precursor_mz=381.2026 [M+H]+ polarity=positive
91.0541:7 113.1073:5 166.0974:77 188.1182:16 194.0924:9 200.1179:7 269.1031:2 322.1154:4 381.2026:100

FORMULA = C20H24N6O2
FRAGMENTS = 200.1179 C12H14N3+, 194.0924 C9H12N3O2+, 188.1182 C11H14N3+, 166.0974 C8H12N3O+, 91.0541 C7H7+
SMILES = Cc1cc(NC(=O)Cn2nc3n(c2=O)CCCCC3)n(Cc2ccccc2)n1
INSTRUMENT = Orbitrap ID-X
COLLISION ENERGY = 20% (normalized)
